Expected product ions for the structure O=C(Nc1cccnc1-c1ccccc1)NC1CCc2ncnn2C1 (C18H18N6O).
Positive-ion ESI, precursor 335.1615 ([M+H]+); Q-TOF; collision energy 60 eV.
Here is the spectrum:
BIG PEAKS, over 30%: 127.0549 171.0923 [C11H11N2+] 179.0612 [C12H7N2+] 197.0721 [C12H9N2O+]
MID-SIZE PEAKS, 5 to 30%: 93.0451 [C5H5N2+] 122.0713 [C6H8N3+] 128.0539 144.0813 152.0502 [C11H6N+] 154.0652 [C11H8N+] 165.0782 [C7H9N4O+]
SMALL PEAKS, up to 5%: 83.0478 [C5H7O+] 95.0605 [C5H7N2+] 96.0557 [C4H6N3+] 115.0543 169.0761 [C11H9N2+]
CCS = 181.8
